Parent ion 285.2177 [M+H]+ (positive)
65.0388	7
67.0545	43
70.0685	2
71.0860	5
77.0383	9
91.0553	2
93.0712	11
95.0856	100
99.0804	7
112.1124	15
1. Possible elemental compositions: C15H28N2O3 (+1.5 ppm), C13H25FN6 (-7.2 ppm), C15H28F4 (-8.1 ppm); 4 CHNOPSFCl formulas within 10 ppm
2. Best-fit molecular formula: C15H28N2O3
3. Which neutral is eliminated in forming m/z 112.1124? C8H15NO3
4. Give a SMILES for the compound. CC(C)(C)CC(=O)NCC(=O)NC1CCCCC1CO
5. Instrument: Bruker timsTOF Pro 2
6. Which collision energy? 60 eV
7. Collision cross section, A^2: 170.1
